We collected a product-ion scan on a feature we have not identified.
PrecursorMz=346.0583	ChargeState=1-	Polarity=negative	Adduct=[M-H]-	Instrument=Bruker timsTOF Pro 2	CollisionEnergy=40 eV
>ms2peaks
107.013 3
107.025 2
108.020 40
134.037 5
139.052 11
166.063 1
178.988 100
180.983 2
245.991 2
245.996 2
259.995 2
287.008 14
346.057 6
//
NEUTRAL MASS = 347.0648
FORMULA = C14H13ClF3N3O2
GROUPS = amide, methoxy, benzene ring, pyrazole, trifluoromethyl, aryl chloride
SMILES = c1(C(=O)Nc2cnn(CCOC)c2)cc(Cl)cc(C(F)(F)F)c1
